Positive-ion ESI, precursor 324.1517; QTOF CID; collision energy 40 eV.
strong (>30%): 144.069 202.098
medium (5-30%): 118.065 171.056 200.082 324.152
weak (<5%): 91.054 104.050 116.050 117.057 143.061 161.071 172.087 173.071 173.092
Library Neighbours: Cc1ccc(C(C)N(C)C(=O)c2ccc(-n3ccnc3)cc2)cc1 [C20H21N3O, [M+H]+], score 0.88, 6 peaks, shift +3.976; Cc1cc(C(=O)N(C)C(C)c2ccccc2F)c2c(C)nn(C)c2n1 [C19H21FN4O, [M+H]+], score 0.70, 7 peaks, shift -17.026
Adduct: [M+H]+
Formula: C19H18FN3O
Smiles: CC(c1ccc(F)cc1)N(C)C(=O)c1ccc(-n2ccnc2)cc1
